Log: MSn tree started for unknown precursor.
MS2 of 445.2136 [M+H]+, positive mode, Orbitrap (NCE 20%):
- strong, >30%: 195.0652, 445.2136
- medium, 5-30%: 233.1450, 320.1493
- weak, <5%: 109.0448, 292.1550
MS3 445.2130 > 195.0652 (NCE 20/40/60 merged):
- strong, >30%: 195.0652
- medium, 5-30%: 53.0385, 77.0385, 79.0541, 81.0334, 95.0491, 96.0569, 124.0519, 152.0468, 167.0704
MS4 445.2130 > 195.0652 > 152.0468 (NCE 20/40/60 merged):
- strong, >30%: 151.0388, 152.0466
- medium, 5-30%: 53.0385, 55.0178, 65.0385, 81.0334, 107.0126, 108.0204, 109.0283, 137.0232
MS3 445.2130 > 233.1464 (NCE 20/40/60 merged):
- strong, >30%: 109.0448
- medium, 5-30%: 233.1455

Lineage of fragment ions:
C24H30FN2O5+ -(C14H19FN2O)-> C10H11O4+ -(C2H3O)-> C8H8O3+
C24H30FN2O5+ -(C10H12O5)-> C14H18FN2+
Formula	C24H29FN2O5
Smiles	COc1cc(C(=O)N2CCCC(C)(C(=O)NCc3ccc(F)cc3)C2)cc(OC)c1OC
